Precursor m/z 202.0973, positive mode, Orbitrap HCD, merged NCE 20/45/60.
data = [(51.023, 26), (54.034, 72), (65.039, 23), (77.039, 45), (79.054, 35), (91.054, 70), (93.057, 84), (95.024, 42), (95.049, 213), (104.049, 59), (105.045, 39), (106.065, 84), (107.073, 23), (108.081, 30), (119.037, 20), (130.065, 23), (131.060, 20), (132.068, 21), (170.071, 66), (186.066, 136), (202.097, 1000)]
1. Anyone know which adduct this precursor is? [M]+
2. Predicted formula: C11H12N3O+
3. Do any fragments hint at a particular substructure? 77.039 = phenyl
4. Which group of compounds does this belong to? Pyridazines and derivatives
5. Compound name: amezinium
6. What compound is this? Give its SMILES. COc1cc(N)cn[n+]1-c1ccccc1
